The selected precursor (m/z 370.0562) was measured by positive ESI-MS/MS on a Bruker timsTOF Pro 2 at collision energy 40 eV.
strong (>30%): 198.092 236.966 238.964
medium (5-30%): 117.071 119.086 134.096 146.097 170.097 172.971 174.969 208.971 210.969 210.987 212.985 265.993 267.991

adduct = [M+H]+
formula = C18H16BrN3O
smiles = O=c1cc(CN2CCc3ccccc3C2)nc2ccc(Br)cn12
